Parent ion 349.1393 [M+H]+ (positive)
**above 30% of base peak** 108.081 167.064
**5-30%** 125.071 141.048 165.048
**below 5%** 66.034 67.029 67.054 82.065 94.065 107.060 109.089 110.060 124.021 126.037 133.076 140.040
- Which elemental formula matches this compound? C18H24N2OS2
- Main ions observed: 167.064 C8H11N2S+; 165.048 C8H9N2S+; 141.048 C6H9N2S+
- Canonical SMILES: Cc1cc(C)nc(SCC[S+]([O-])c2ccc(C(C)(C)C)cc2)n1
- Instrument: Orbitrap ID-X
- Collision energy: NCE 60
